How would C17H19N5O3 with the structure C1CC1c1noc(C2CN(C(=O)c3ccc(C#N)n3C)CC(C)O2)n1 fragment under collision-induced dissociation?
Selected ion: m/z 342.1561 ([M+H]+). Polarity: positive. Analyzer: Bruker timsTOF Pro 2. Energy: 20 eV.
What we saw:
100.075	24 C5H10NO+
109.040	179 C5H5N2O+
126.055	30 C6H8NO2+
133.040	1000 C7H5N2O+
165.103	41 C9H13N2O+
178.098	45 C9H12N3O+
180.077	23 C8H10N3O2+
180.113	23 C9H14N3O+
190.098	206 C10H12N3O+
208.109	163 C10H14N3O2+
232.108	72 C12H14N3O2+
236.104	187 C11H14N3O3+
342.156	277 C17H20N5O3+
